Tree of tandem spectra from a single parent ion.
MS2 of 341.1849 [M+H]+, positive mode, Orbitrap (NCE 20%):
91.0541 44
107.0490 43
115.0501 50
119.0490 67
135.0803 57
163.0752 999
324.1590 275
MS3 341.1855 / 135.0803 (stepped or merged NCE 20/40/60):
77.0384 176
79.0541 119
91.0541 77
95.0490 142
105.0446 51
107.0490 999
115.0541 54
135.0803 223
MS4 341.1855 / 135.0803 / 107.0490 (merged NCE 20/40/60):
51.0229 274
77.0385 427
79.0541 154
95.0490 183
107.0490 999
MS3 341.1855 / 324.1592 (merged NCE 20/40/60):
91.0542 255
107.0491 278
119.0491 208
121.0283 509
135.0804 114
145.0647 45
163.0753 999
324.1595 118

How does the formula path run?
C20H25N2O3+, minus C11H14N2O2 gives C9H11O+, minus C2H4 gives C7H7O+
C20H25N2O3+, minus H3N gives C20H22NO3+
- Assigned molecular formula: C20H24N2O3
- Give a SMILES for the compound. CCCOc1ccccc1C(=O)N(CCC(N)=O)Cc1ccccc1
